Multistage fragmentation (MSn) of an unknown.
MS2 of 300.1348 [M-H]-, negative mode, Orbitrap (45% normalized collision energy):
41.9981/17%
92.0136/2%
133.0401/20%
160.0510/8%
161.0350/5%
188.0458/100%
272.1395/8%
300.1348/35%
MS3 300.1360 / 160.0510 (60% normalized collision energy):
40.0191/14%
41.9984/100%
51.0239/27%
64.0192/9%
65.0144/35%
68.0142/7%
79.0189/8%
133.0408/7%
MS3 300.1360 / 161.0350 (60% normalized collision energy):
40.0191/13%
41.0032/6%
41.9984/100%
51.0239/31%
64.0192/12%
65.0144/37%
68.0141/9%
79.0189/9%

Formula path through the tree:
C16H18N3O3-, minus C8H12O2 gives C8H6N3O-
C16H18N3O3-, minus C8H13NO gives C8H5N2O2-
Formula	C16H19N3O3
Smiles	O=C(c1cc(-c2ccoc2)n[nH]1)N1CC(C2CCOCC2)C1
